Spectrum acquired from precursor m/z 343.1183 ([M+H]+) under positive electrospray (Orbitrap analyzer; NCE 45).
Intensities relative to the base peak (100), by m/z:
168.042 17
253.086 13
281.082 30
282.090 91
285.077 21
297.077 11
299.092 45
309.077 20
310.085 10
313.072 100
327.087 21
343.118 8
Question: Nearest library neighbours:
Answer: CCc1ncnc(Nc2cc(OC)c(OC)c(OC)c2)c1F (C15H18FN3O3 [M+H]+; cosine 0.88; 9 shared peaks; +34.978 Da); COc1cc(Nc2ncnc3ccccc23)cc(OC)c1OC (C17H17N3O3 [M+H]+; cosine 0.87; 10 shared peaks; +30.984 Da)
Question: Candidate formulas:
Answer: C20H14N4O2 (-1.9 ppm), C19H18O6 (+2.0 ppm), C17H20F2O3S (+2.6 ppm), C9H16F2N6O6 (+3.2 ppm), C10H23N4O5PS (-4.8 ppm); 39 CHNOPSFCl formulas within 5 ppm
Question: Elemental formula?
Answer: C19H18O6
Question: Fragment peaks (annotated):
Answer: 313.072 C17H13O6+, 299.092 C17H15O5+, 285.077 C16H13O5+, 282.090 C17H14O4+, 281.082 C17H13O4+
Question: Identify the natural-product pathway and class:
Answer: Shikimates and Phenylpropanoids > Flavonoids > Flavones
Question: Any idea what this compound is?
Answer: Scutellarein tetramethyl ether
Question: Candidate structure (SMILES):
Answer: COc1ccc(-c2cc(=O)c3c(OC)c(OC)c(OC)cc3o2)cc1
Question: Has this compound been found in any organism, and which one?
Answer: Orthosiphon grandiflorus, Orthosiphon aristatus, Citrus reticulata, Citrus deliciosa and others
